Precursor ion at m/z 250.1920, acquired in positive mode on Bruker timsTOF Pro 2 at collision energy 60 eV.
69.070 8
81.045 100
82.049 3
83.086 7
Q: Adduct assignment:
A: [M+H]+
Q: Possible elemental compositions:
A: C11H24FN3O2 (-2.1 ppm), C14H23N3O (+2.5 ppm), C12H28NO2P (-4.2 ppm), C13H28ClNO (-4.9 ppm), C7H20FN9 (+8.6 ppm)
Q: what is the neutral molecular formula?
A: C14H23N3O
Q: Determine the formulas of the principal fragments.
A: 83.086 C6H11+; 81.045 C4H5N2+; 69.070 C5H9+
Q: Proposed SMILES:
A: CC1CC(C(=O)NCc2ncc[nH]2)CC(C)(C)C1
